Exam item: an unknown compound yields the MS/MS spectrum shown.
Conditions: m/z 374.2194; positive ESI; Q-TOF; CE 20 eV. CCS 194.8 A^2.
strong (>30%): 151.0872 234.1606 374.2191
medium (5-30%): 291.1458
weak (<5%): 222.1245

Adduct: [M+H]+
Fragments: 234.1606 C13H20N3O+; 151.0872 C8H11N2O+
Formula: C19H27N5O3
Smiles: c1(C2CCCCN2C(=O)c2cc(C(C)C)nn2C)nnc(C2CCCO2)o1
